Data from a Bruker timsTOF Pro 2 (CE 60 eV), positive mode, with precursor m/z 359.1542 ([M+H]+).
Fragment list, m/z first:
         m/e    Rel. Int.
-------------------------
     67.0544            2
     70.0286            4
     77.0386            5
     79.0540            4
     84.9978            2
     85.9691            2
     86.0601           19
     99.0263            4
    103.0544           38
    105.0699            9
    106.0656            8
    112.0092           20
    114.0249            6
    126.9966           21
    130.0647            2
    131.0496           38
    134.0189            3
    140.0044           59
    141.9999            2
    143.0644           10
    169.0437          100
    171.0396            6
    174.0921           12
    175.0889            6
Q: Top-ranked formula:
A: C18H22N4O2S
Q: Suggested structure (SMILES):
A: CCCc1cnc(NC(=O)N2CCNC(=O)CC2c2ccccc2)s1
